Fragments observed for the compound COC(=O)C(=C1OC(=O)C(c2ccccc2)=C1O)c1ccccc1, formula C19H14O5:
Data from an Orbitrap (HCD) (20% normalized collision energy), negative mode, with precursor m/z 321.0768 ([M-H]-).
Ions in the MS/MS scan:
(249.0917;9) / (262.0633;6) / (277.0864;4) / (321.0768;100)
